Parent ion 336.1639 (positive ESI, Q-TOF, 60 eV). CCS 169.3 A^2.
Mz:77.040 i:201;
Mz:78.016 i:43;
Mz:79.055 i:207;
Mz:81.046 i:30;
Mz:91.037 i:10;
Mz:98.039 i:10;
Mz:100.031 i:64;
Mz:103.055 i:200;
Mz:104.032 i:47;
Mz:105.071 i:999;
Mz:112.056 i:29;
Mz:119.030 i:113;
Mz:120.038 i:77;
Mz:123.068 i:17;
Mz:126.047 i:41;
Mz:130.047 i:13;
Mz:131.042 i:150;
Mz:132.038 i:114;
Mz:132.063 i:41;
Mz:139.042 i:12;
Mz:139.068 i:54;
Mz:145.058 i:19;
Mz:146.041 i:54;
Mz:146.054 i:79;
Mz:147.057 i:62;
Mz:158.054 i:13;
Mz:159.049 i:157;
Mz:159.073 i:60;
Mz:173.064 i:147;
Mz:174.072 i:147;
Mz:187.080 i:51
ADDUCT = [M+H]+
NEUTRAL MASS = 335.1558
CANDIDATE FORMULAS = C11H25N7OS2 (+1.3 ppm), C16H19F2N5O (+2.6 ppm), C15H23F2NO5 (+6.5 ppm), C15H21N5O4 (-8.1 ppm), C9H24F2N5O4P (+9.6 ppm); 34 CHNOPSFCl formulas within 10 ppm
FORMULA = C16H19F2N5O
FRAGMENTS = 173.064 C6H7F2N4+, 159.049 C5H5F2N4+, 146.054 C5H6F2N3+, 132.038 C4H4F2N3+, 131.042 C5H5F2N2+
SMILES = Cc1cccc(CNC(=O)CN2CCn3c(nnc3C(F)F)C2)c1
